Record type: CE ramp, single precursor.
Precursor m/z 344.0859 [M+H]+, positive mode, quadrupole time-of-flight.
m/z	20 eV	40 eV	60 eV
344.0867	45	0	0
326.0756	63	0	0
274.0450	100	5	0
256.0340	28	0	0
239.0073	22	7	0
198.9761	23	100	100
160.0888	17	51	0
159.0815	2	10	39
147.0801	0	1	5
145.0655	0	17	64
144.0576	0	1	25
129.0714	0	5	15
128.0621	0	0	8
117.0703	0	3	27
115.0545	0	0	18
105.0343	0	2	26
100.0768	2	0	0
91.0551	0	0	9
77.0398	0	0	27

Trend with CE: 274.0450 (C11H17BrNO2+) dominant early, 198.9761 (C8H8BrO+) dominant late.
fragments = 326.0756 C15H21BrNO2+, 274.0450 C11H17BrNO2+, 256.0340 C11H15BrNO+, 239.0073 C11H12BrO+, 198.9761 C8H8BrO+, 160.0888 C11H12O+, 159.0815 C11H11O+, 145.0655 C10H9O+
formula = C15H22BrNO3
smiles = CCCC(=O)NCC(CO)Cc1ccc(OC)c(Br)c1
